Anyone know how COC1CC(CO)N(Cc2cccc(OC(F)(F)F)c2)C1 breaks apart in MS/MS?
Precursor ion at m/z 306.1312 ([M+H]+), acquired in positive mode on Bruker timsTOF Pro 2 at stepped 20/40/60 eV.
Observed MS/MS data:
- 68.9948 (5) = CF3+
- 83.0293 (15)
- 89.0388 (2) = C7H5+
- 109.0452 (38)
- 175.0374 (100) = C8H6F3O+
- 274.1050 (12) = C13H15F3NO2+
- 288.1205 (5) = C14H17F3NO2+
- 306.1315 (75) = C14H19F3NO3+
